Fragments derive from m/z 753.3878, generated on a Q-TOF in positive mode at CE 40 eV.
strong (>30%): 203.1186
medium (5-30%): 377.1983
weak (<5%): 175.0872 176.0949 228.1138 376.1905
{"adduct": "[2M+H]+", "neutral_mass": "376.1899", "formula": "C22H24N4O2", "smiles": "CC(=O)N1CCc2cc(NC(C)c3nnc(-c4ccc(C)c(C)c4)o3)ccc21", "name": "1-[5-({1-[5-(3,4-dimethylphenyl)-1,3,4-oxadiazol-2-yl]ethyl}amino)-2,3-dihydro-1H-indol-1-yl]ethan-1-one"}
